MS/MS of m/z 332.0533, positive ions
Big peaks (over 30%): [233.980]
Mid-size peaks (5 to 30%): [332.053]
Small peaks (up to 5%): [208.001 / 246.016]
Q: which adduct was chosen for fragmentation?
[M+H]+
Which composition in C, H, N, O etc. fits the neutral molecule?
C15H13N3O2S2
Write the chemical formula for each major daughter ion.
233.980 C9H4N3OS2+; 208.001 C8H6N3S2+
Proposed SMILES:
C=CC1OCCC1C(=O)Nc1nc2ccc3scnc3c2s1
Which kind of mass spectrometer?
Bruker timsTOF Pro 2
Which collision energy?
20 eV
Collision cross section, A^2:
248.6
